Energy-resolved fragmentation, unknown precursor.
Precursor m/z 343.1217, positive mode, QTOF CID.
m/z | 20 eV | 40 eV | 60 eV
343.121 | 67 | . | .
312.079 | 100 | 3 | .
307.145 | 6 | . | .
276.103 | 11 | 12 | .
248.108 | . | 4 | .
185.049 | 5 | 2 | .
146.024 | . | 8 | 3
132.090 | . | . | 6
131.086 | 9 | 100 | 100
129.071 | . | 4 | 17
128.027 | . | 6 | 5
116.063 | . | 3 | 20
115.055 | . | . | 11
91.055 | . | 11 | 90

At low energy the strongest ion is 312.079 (C18H15ClNO2+), but at high energy 131.086 (C10H11+) outgrows it.
adduct	[M+H]+
fragments	312.079 C18H15ClNO2+, 276.103 C18H14NO2+, 131.086 C10H11+, 129.071 C10H9+, 116.063 C9H8+, 115.055 C9H7+, 91.055 C7H7+
formula	C19H19ClN2O2
smiles	CNC(=O)c1ccc(Cl)c(NC(=O)C2CCCc3ccccc32)c1
